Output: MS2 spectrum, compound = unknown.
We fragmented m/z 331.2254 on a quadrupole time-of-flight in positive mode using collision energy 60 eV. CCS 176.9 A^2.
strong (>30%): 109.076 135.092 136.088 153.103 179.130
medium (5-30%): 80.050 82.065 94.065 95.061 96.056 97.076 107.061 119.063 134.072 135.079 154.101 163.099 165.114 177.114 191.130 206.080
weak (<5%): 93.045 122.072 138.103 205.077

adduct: [M+H]+
neutral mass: 330.2168
precursor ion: C17H27N6O+
fragments: 179.130 C9H15N4+, 153.103 C8H13N2O+, 109.076 C6H9N2+
formula: C17H26N6O
rdbe: 8
groups: aniline nitrogen, morpholine, pyrazole, pyrimidine
smiles: Cc1cc(N(C)C)nc(N2CCOC(Cn3nc(C)cc3C)C2)n1
